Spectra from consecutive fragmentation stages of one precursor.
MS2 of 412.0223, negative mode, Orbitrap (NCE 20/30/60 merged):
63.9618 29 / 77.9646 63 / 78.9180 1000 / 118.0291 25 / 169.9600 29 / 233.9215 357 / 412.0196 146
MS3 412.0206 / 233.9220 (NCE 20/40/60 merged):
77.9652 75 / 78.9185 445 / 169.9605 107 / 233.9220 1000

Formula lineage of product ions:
C17H19BrNO4S-, minus C11H14O2 gives C6H5BrNO2S-
- Which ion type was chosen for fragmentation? [M-H]-
- Which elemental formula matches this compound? C17H20BrNO4S
- Suggested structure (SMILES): Cc1ccc(C(CNS(=O)(=O)c2ccccc2Br)OCCO)cc1
